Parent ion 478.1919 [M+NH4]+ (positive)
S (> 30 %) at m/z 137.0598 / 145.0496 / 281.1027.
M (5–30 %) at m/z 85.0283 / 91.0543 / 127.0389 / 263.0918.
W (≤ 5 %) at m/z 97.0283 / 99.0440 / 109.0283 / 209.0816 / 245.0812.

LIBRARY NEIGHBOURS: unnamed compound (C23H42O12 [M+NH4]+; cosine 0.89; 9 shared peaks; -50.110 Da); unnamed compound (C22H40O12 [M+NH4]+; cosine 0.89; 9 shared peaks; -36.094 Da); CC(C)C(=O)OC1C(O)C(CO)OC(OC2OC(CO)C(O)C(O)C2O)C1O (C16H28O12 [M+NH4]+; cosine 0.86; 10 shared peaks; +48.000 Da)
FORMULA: C20H28O12
SMILES: O=C(Cc1ccccc1)OCC1OC(OC2OC(CO)C(O)C(O)C2O)C(O)C(O)C1O
INSTRUMENT: Orbitrap ID-X
COLLISION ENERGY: 20% (normalized)
